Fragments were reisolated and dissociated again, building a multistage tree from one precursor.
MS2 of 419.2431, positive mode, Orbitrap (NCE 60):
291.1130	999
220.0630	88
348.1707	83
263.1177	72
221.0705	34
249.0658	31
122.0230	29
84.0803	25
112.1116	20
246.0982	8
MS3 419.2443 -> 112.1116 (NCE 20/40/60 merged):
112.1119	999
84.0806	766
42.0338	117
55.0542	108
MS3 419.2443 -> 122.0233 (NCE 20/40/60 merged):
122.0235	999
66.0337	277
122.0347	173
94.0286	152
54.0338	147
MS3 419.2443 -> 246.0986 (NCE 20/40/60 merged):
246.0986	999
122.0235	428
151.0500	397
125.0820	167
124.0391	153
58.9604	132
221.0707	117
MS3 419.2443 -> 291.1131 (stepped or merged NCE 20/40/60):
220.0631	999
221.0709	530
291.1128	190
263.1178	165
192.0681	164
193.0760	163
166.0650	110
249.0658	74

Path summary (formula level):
C25H31N4O2+ -(C18H17N3O2)-> C7H14N+
C25H31N4O2+ -(C7H16N2)-> C18H15N2O2+
ADDUCT: [M+H]+
FORMULA: C25H30N4O2
SMILES: CCCn1c(=O)c(-c2ccc(C(=O)NCCCN3CCCC3)cc2)nc2ccccc21
NAME: 4-(3-OXO-4-PROPYL-3,4-DIHYDROQUINOXALIN-2-YL)-N-[3-(PYRROLIDIN-1-YL)PROPYL]BENZAMIDE
